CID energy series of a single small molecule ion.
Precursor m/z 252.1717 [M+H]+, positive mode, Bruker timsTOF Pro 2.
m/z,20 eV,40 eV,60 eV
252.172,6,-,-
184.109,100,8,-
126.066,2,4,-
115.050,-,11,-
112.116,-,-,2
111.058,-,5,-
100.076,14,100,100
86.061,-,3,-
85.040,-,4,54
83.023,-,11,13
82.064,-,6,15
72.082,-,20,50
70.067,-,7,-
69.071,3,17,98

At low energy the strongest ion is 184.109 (C8H14N3O2+), but at high energy 100.076 (C5H10NO+) outgrows it.
1. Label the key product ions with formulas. 184.109 C8H14N3O2+, 115.050 C4H7N2O2+, 100.076 C5H10NO+, 85.040 C3H5N2O+, 83.023 C3H3N2O+, 82.064 C5H8N+, 72.082 C4H10N+, 69.071 C5H9+
2. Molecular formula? C13H21N3O2
3. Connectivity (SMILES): CC(C)=CCN1CC(C)OC(c2nc(C)no2)C1
4. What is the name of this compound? (2R,6R)-2-methyl-6-(3-methyl-1,2,4-oxadiazol-5-yl)-4-(3-methylbut-2-en-1-yl)morpholine
